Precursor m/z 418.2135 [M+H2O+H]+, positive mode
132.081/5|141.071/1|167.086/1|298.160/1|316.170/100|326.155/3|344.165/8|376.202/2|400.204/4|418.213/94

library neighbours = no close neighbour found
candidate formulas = C25H25N3O2 (+2.5 ppm), C17H26F5N3O2 (+2.9 ppm), C17H30ClN7S (-3.8 ppm), C22H26F5N (-7.2 ppm), C17H32F2NO5P (-7.4 ppm); 77 CHNOPSFCl formulas within 10 ppm
formula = C25H25N3O2
precursor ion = C25H28N3O3+
neutral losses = H2O (water) to 400.204
smiles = Cc1nnc(C2Cc3ccccc3CN2CC(O)Cc2ccc3ccccc3c2)o1
instrument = Bruker timsTOF Pro 2
collision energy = 20 eV
ccs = 197.9
